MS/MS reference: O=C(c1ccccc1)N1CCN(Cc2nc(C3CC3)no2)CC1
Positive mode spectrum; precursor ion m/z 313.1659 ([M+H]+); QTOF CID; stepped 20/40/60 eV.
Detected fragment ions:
INTENSE, > 30 %: [203.1197 [C12H15N2O+] 105.0345 [C7H5O+]]
MODERATE, 5–30 %: [77.0393 [C6H5+] 148.0767 [C9H10NO+]]
FAINT, ≤ 5 %: [174.0924 [C11H12NO+]]
CCS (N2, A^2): 181.0
